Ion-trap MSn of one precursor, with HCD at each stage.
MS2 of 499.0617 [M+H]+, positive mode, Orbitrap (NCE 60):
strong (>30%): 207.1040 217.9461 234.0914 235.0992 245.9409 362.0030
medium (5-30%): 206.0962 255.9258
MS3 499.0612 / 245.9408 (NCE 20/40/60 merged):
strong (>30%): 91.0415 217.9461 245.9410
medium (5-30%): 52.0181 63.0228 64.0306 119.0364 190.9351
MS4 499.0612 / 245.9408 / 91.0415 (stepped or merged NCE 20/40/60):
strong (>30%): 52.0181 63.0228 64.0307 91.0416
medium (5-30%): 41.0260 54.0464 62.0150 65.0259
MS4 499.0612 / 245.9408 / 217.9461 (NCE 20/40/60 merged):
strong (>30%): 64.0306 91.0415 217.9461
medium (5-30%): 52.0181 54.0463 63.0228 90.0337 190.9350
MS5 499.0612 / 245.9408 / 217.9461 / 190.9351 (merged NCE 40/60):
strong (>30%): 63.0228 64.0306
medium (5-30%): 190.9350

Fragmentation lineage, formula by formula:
C22H20IN4O2+, minus C15H15N3O gives C7H5INO+, minus CIO gives C6H5N+
C22H20IN4O2+, minus C15H15N3O gives C7H5INO+, minus CO gives C6H5IN+, minus CHN gives C5H4I+
Question: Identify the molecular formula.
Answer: C22H19IN4O2
Question: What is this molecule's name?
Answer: N-(2-(2,4-dimethylphenyl)-6-iodo-4-oxo-1,4-dihydro-3(2H)-quinazolinyl)isonicotinamide
Question: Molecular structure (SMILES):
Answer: Cc1ccc(C2Nc3ccc(I)cc3C(=O)N2NC(=O)c2ccncc2)c(C)c1
